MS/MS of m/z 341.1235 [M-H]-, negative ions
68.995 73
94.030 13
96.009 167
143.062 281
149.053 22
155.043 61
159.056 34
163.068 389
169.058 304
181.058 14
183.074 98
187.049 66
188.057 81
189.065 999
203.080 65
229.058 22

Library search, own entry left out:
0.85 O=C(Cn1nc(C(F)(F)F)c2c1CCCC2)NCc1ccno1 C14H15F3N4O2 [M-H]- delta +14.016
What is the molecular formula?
C15H17F3N4O2
Which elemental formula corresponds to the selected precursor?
C15H16F3N4O2-
Rings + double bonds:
8
Does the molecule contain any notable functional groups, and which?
amide, pyrazole, trifluoromethyl
Give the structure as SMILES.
Cc1cc(CNC(=O)Cn2nc(C(F)(F)F)c3c2CCCC3)on1
Name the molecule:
N-[(3-methyl-1,2-oxazol-5-yl)methyl]-2-[3-(trifluoromethyl)-4,5,6,7-tetrahydro-1H-indazol-1-yl]acetamide
Instrument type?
Bruker timsTOF Pro 2
CE:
40 eV
Collision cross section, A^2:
178.0
